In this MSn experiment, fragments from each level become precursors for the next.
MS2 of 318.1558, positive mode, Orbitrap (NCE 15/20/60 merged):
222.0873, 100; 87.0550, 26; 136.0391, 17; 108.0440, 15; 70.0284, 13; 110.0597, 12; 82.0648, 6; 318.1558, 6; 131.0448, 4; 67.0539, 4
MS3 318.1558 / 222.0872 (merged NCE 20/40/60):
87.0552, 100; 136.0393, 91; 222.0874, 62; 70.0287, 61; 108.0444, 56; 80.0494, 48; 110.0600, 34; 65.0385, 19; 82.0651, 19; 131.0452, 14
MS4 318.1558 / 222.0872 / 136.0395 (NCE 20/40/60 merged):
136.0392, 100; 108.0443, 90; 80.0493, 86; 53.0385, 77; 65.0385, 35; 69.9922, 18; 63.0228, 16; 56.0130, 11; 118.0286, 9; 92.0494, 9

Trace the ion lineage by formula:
C15H20N5O3+, minus C5H8N2 gives C10H12N3O3+, minus C3H6N2O gives C7H6NO2+
ADDUCT	[M+H]+
FORMULA	C15H19N5O3
SMILES	Cc1cc(C)n(C(CNC(=O)N2CCNC2=O)c2ccco2)n1
